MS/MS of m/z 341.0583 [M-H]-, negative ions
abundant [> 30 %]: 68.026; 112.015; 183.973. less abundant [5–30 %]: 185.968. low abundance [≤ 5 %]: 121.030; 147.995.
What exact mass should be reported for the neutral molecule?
342.0650
Candidate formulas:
C16H17F2O2PS (+0.2 ppm), C13H7F5N6 (+1.0 ppm), C14H16Cl2N4O2 (+1.6 ppm), C13H10N8O2S (+2.4 ppm), C8H10F4N8OS (+6.2 ppm); 117 CHNOPSFCl formulas within 10 ppm
Give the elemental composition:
C14H16Cl2N4O2
Best-matching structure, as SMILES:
CC(C)C(O)CNC(=O)c1cnnn1-c1cccc(Cl)c1Cl
Which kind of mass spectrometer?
Bruker timsTOF Pro 2
Energy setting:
40 eV
CCS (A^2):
177.2
